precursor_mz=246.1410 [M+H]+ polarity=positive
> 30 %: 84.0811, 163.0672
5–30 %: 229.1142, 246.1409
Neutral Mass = 245.1328
Candidate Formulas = C11H17F2N3O (-1.0 ppm), C14H16FN3 (+3.7 ppm), C8H18F3N3O2 (-5.7 ppm); 4 CHNOPSFCl formulas within 10 ppm
Formula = C14H16FN3
Groups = secondary amine; benzene ring; piperidine; imidazole; aryl fluoride
Name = 2-[4-(3-fluorophenyl)-1H-imidazol-2-yl]piperidine
Smiles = Fc1cccc(-c2c[nH]c(C3CCCCN3)n2)c1
Instrument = Bruker timsTOF Pro 2
Collision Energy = 20 eV
